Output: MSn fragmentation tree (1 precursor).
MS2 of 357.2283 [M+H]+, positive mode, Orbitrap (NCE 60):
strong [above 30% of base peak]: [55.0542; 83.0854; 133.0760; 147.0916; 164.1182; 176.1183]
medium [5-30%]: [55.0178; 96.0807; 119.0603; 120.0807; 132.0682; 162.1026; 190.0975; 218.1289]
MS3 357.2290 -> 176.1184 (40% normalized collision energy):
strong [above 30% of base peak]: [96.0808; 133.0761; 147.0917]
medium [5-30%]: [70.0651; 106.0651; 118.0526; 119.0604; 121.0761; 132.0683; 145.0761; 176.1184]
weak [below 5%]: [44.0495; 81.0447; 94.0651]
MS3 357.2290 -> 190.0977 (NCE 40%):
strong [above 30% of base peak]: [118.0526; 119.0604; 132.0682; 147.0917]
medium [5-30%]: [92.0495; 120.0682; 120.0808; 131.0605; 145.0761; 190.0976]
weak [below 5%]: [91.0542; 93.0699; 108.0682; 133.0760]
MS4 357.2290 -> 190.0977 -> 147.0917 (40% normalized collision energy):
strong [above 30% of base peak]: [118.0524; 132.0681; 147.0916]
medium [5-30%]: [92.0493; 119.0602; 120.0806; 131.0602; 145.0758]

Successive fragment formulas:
C20H29N4O2+ -(C10H15NO2)-> C10H14N3+
C20H29N4O2+ -(C10H17NO)-> C10H12N3O+ -(CHNO)-> C9H11N2+
{"formula": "C20H28N4O2", "smiles": "O=C(C1CN(C(=O)C2CCCCC2)C1)N1CCC(c2ccncn2)CC1"}
